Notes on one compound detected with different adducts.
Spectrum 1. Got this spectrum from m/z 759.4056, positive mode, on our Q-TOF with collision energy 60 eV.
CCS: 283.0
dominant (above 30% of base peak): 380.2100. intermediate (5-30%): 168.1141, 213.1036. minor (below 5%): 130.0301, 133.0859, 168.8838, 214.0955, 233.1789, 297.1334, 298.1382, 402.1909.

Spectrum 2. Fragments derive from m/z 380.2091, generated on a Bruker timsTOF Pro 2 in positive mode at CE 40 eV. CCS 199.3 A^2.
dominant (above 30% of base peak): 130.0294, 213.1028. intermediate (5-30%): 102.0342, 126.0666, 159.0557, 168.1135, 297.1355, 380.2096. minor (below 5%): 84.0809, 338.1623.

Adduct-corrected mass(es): 379.1992 from 759.4056 as [2M+H]+, 379.2018 from 380.2091 as [M+H]+.
FORMULA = C21H25N5O2
FRAGMENTS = from the [M+H]+ precursor, 213.1028 C13H13N2O+, 168.1135 C8H14N3O+, 130.0294 C8H4NO+, 126.0666 C5H8N3O+, 102.0342 C7H4N+
SMILES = C1CC(n2ncc(N(C)C(C)C)cc2=O)CN(C(=O)c2ccc(C#N)cc2)C1
NAME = 4-(3-{4-[methyl(propan-2-yl)amino]-6-oxo-1,6-dihydropyridazin-1-yl}piperidine-1-carbonyl)benzonitrile
